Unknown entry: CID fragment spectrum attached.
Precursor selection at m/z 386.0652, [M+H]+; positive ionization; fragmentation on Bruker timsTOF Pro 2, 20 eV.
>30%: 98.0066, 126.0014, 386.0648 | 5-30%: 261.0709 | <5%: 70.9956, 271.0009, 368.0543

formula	C15H16FN3O4S2
smiles	c1scnc1CC(=O)Nc1cc(S(=O)(=O)N2CCOCC2)ccc1F
